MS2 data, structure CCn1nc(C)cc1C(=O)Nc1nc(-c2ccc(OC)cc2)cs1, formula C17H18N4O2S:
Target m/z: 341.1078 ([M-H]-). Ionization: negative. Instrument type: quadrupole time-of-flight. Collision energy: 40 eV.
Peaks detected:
       m/z  Intensity annotation
--------------------------------
   81.0468      0.039    C4H5N2-
  147.9990      0.067
  149.0468      0.069
  177.0782      1.000
  189.0125      0.062  C9H5N2OS-
  326.0856      0.188 C16H14N4O2S-
CCS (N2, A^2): 190.1
